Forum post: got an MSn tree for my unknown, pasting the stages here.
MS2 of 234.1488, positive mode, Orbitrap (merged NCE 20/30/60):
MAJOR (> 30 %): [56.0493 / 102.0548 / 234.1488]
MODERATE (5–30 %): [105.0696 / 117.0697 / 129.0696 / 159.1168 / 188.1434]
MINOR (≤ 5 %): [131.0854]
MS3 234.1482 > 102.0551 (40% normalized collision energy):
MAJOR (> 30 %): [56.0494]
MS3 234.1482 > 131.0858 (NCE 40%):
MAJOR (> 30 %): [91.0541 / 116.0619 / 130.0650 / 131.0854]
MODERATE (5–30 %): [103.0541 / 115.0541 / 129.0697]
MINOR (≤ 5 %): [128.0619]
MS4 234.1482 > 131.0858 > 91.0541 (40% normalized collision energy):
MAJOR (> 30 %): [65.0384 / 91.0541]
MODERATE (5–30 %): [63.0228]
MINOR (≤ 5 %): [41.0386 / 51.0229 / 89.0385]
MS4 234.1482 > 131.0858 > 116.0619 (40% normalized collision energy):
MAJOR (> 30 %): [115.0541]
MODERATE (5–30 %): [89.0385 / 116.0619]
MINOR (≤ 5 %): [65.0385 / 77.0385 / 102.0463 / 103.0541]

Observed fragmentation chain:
C14H20NO2+ -(C10H12)-> C4H8NO2+
C14H20NO2+ -(C4H9NO2)-> C10H11+ -(C3H4)-> C7H7+
C14H20NO2+ -(C4H9NO2)-> C10H11+ -(CH3)-> C9H8+
{"adduct": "[M+H]+", "formula": "C14H19NO2", "smiles": "Cc1ccccc1C1CC(C)N(CC(=O)O)C1"}
